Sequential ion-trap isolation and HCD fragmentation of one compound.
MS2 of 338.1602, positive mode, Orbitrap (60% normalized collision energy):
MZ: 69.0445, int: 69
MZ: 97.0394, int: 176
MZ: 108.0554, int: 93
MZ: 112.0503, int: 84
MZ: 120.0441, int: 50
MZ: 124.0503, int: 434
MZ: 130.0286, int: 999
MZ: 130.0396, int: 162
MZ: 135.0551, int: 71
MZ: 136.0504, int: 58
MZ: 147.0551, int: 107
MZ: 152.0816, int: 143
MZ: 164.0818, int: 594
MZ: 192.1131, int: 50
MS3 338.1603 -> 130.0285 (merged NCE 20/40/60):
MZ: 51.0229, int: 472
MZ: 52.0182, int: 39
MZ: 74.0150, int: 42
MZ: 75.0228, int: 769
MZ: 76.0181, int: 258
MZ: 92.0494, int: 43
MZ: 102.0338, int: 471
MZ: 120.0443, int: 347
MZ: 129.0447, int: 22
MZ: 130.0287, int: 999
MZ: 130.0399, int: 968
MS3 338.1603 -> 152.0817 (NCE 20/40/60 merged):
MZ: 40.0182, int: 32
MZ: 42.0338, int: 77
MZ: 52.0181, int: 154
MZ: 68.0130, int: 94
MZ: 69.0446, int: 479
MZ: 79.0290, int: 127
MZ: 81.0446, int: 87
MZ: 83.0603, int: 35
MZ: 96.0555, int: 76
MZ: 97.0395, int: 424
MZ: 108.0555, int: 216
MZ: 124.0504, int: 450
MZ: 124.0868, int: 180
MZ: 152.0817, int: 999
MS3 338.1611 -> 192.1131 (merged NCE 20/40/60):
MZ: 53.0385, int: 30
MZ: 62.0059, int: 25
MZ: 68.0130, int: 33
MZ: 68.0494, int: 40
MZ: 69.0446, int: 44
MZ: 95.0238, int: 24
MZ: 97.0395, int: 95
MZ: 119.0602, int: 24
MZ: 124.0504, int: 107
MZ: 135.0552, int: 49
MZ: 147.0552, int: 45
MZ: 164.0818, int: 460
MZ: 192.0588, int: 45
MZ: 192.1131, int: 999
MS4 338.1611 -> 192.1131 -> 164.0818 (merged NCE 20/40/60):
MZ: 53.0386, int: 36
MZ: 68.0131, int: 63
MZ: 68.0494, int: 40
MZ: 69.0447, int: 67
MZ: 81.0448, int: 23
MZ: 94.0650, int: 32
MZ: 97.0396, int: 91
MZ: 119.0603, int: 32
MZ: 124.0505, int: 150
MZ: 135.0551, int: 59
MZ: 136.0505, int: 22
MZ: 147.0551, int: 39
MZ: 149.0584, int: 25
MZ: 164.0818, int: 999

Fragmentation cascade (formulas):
C18H20N5O2+ -(C10H16N4O)-> C8H4NO+
C18H20N5O2+ -(C11H10N2O)-> C7H10N3O+
C18H20N5O2+ -(C8H6N2O)-> C10H14N3O+ -(C2H4)-> C8H10N3O+
1. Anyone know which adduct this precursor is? [M+H]+
2. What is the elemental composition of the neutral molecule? C18H19N5O2
3. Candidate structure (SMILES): CCOc1nccnc1N1CCC(NC(=O)c2ccc(C#N)cc2)C1
4. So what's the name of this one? 4-CYANO-N-[1-(3-ETHOXYPYRAZIN-2-YL)PYRROLIDIN-3-YL]BENZAMIDE
